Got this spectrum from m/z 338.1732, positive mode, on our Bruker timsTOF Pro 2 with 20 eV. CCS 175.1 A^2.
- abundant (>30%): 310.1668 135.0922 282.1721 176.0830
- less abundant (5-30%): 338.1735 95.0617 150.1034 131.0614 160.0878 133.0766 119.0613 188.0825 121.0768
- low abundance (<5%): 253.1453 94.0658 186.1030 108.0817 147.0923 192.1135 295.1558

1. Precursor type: [M+H]+
2. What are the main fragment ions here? 176.0830 C9H10N3O+, 150.1034 C8H12N3+, 135.0922 C8H11N2+, 131.0614 C8H7N2+, 95.0617 C5H7N2+
3. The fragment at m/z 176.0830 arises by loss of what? C8H10N4
4. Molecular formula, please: C17H19N7O
5. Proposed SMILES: Cn1cc(CC2CN(C(=O)Cn3nnnc3-c3ccccc3)C2)cn1
